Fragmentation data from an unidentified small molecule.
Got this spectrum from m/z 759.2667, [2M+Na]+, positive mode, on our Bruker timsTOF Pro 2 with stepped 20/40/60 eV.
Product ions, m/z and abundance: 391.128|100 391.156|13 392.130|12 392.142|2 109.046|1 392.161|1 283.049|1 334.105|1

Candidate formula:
C20H20N2O5
How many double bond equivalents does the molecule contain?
12
Structure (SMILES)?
O=C(O)CNC(=O)Cc1ccc(NC(=O)C2OCCc3ccccc32)cc1
